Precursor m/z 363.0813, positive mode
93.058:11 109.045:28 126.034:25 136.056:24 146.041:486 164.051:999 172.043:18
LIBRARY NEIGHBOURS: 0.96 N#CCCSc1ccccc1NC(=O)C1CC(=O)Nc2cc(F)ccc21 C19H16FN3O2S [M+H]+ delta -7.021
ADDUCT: [M+H]+
FORMULA: C17H15FN2O4S
FRAGMENTS: 164.051 C9H7FNO+, 146.041 C9H5FN+
SMILES: c1ccc(NC(=O)C2CC(=O)Nc3cc(F)ccc32)c(S(C)(=O)=O)c1
INSTRUMENT: Bruker timsTOF Pro 2
COLLISION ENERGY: stepped 20/40/60 eV
CCS: 173.2
